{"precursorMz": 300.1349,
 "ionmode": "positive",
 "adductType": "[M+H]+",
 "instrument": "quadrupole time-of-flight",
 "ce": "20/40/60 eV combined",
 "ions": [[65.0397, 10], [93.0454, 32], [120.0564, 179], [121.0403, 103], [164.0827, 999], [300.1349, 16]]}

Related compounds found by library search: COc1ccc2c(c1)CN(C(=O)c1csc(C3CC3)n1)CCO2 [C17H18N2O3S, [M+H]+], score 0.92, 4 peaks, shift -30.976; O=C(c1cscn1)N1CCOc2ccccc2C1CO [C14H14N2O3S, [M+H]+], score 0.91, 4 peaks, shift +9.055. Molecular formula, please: C16H17N3O3. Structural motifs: amide; methoxy; benzene ring. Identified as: 8-methoxy-4-(6-methylpyridazine-3-carbonyl)-2,3,4,5-tetrahydro-1,4-benzoxazepine. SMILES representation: c12ccc(OC)cc1OCCN(C(=O)c1ccc(C)nn1)C2.
